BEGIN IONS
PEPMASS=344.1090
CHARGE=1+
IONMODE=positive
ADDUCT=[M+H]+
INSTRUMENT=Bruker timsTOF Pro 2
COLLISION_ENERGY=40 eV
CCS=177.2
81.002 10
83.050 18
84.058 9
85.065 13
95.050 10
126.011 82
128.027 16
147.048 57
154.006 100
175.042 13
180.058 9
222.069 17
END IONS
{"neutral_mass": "343.1009", "precursor_ion": "C16H23ClNO3S+", "fragments": "222.069 C12H13ClNO+, 154.006 C7H5ClNO+, 147.048 C6H11O2S+, 126.011 C6H5ClN+, 83.050 C5H7O+", "formula": "C16H22ClNO3S", "rdbe": "6", "groups": "amide; sulfone; benzene ring; aryl chloride", "smiles": "CC(C)N(C(=O)CC1(CS(C)(=O)=O)CC1)c1ccc(Cl)cc1"}
